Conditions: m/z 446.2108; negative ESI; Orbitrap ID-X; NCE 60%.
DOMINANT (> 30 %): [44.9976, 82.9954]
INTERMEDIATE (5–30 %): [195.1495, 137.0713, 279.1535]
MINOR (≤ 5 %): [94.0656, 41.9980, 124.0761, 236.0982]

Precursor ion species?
[M+HCOO]-
Formulas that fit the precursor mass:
C19H29F2N3O4 (0.0 ppm), C15H28FN9OS (+1.1 ppm), C22H31N3O2S (-2.7 ppm), C19H32ClF4NO (+4.3 ppm); 38 CHNOPSFCl formulas within 5 ppm
From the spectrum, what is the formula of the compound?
C22H31N3O2S
Fragment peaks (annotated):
279.1535 C15H23N2OS-, 195.1495 C11H19N2O-, 137.0713 C7H9N2O-, 94.0656 C6H8N-, 82.9954 C4H3S-
Molecule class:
Piperidines / N-acylpiperidines
Proposed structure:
Cc1cc(C)c(C(=O)N2CCC(CC(=O)NC(c3cccs3)C(C)C)CC2)[nH]1
Assigned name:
2-[1-(3,5-DIMETHYL-1H-PYRROLE-2-CARBONYL)PIPERIDIN-4-YL]-N-[2-METHYL-1-(THIOPHEN-2-YL)PROPYL]ACETAMIDE
